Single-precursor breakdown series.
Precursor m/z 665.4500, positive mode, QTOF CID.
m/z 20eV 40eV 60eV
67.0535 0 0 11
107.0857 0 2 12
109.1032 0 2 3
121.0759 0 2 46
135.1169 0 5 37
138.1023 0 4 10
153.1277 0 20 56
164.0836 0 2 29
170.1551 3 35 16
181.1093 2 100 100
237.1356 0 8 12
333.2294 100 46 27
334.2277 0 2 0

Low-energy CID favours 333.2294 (C18H29N4O2+), whereas high-energy CID favours 181.1093 (C8H13N4O+).
Question: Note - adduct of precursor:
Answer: [2M+H]+
Question: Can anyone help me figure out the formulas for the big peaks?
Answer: 333.2294 C18H29N4O2+, 181.1093 C8H13N4O+, 170.1551 C10H20NO+, 164.0836 C8H10N3O+, 107.0857 C8H11+, 67.0535 C5H7+
Question: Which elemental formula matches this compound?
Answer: C18H28N4O2
Question: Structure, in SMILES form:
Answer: O=C(NC1CCc2[nH]ncc2C1)NC1CCOC2(CCCCC2)C1
